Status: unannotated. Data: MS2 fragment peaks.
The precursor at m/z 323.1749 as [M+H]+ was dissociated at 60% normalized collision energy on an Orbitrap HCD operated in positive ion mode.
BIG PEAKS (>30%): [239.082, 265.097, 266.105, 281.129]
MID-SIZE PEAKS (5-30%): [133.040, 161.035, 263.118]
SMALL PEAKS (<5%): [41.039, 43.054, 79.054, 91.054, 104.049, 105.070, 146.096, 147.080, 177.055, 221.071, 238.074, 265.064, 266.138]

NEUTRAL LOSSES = C3H6 (propene) to 281.129
FORMULA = C20H22N2O2
SMILES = CC(C)n1c(=O)nc(-c2ccc(C(C)C)cc2)c2cc(O)ccc21
